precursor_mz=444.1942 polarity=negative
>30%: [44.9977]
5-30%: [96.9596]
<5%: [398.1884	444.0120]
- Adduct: [M+HCOO]-
- Elemental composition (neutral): C22H26FN3O3
- Give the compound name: N-{[3-fluoro-4-(pyridin-3-yloxy)phenyl]methyl}-3-(oxan-4-yl)pyrrolidine-1-carboxamide
- Write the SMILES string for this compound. O=C(NCc1ccc(Oc2cccnc2)c(F)c1)N1CCC(C2CCOCC2)C1
- Instrument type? Orbitrap ID-X
- Which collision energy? 20% (normalized)
